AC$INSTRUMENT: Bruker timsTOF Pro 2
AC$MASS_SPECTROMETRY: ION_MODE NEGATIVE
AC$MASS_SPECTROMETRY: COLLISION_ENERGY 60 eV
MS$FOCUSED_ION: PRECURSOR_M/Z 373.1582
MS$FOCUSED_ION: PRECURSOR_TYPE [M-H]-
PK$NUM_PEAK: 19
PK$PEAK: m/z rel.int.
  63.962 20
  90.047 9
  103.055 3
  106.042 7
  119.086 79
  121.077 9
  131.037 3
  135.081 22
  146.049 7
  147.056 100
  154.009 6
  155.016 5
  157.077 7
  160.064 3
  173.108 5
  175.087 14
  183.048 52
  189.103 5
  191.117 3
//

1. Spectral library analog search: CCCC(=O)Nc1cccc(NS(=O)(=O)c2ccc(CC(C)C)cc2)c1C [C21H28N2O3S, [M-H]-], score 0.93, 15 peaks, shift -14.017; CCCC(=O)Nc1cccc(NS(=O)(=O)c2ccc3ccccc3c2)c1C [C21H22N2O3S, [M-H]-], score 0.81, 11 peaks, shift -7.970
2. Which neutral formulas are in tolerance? C20H26N2O3S (-2.5 ppm), C13H31N2O6PS (+3.8 ppm), C14H32Cl2N4OS (-5.1 ppm); 93 CHNOPSFCl formulas within 10 ppm
3. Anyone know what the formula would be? C20H26N2O3S
4. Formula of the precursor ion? C20H25N2O3S-
5. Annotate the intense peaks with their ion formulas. 183.048 C9H11O2S-; 175.087 C10H11N2O-; 147.056 C8H7N2O-; 146.049 C8H6N2O-; 121.077 C7H9N2-; 119.086 C9H11-; 90.047 C7H6-; 63.962 O2S-
6. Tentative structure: CCCC(=O)Nc1cccc(NS(=O)(=O)c2ccc(CCC)cc2)c1C
